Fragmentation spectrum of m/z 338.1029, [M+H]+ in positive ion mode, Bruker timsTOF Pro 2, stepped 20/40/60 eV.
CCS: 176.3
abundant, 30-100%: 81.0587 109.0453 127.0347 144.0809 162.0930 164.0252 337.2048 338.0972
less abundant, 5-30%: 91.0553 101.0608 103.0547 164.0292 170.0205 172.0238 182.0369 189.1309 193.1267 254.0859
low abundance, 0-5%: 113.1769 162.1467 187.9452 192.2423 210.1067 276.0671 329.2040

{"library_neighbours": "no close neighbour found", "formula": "C17H17F2NO2S", "smiles": "c1ccc(CC2(NS(=O)(=O)Cc3c(F)cccc3F)CC2)cc1"}
